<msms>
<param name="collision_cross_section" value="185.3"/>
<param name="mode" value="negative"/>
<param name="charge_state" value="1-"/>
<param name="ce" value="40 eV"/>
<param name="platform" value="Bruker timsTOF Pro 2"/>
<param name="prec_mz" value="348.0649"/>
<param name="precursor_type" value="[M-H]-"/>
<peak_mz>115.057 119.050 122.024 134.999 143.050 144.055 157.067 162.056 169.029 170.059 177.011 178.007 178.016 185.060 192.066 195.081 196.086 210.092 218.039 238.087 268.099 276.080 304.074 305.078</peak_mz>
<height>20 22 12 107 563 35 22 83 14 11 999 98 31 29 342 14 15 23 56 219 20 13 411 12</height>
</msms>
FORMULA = C17H16ClNO5
SMILES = c1cccc(-c2ccc(C(=O)NC3(C(=O)O)CCOCC3)o2)c1Cl
